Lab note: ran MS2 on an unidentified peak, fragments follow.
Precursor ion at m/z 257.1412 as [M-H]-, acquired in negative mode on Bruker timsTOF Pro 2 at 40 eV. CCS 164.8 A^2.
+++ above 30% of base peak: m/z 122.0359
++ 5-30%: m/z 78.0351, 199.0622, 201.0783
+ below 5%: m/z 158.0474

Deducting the [M-H]- adduct from the precursor gives 257.1412 + 1.0073 = 258.1485 Da.
Mass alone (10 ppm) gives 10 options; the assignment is C14H18N4O, error +1.6 ppm, RDBE 8.
Annotated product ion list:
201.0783 C10H9N4O-, loss of butene (C4H8)
199.0622 C10H7N4O-, loss of C4H10
122.0359 C5H4N3O-, loss of C9H13N
78.0351 C5H4N-, loss of C9H13N3O
Interpreted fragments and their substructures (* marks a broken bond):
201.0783 *n1nc(C)cc1NC(=O)c1cccnc1
199.0622 *n1nc(C)cc1NC(=O)c1cccnc1
122.0359 *C(=O)Nc1cc(C)nn1*
78.0351 *c1cccnc1
Confirmed: c1(NC(=O)c2cccnc2)cc(C)nn1C(C)(C)C (C14H18N4O).
